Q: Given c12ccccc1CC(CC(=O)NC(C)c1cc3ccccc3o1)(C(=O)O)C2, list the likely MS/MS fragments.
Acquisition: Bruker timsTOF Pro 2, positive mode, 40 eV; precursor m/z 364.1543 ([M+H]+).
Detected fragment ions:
- +++ (over 30%): 145.0653
- ++ (5 to 30%): 115.0546 117.0702
- + (up to 5%): 91.0546 127.0547 129.0702
Collision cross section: 267.6
